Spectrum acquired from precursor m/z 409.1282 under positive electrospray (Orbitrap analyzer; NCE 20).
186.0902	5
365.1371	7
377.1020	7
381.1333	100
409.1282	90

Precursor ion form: [M+H-H2O]+. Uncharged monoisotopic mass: 426.1315. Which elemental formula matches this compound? C23H22O8. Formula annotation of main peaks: 381.1333 C22H21O6+, 377.1020 C22H17O6+, 365.1371 C22H21O5+. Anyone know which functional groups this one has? ketone, alcohol, methoxy, benzene ring. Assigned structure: C=C(C)C1Cc2c(ccc3c2OC2C(O)Oc4cc(OC)c(OC)cc4C2(O)C3=O)O1.
